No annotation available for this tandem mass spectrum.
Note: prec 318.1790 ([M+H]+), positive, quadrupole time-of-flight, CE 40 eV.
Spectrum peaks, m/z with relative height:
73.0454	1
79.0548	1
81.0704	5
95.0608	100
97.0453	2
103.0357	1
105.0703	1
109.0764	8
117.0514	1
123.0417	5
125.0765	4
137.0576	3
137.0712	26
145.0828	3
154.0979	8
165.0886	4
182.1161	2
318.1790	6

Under [M+H]+, neutral M equals 318.1790 - 1.0073 = 317.1717 Da.
Filtering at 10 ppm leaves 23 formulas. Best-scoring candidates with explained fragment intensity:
C15H22F3N3O +0.7 ppm, 100%
C13H19N9O +1.5 ppm, 96%
C10H20FN9O2 -2.1 ppm, 100%
C11H24N7O2P -3.7 ppm, 98%
C10H23N9OS -9.2 ppm, 98%
Equal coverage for C15H22F3N3O and C10H20FN9O2 in the MS/MS; the formula we report is C15H22F3N3O (+0.7 ppm, RDBE 5).
The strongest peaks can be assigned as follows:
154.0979 C7H12N3O+, loss of C8H11F3
137.0712 C7H9N2O+, loss of C8H14F3N
125.0765 C8H10F+, loss of C7H13F2N3O
123.0417 C5H6F3+, loss of C10H17N3O
109.0764 C6H9N2+, loss of C9H14F3NO
95.0608 C5H7N2+, loss of C10H16F3NO
81.0704 C6H9+, loss of C9H14F3N3O
The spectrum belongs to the C15H22F3N3O compound Cn1nccc1CCC(=O)NC1CCCCC1CC(F)(F)F.
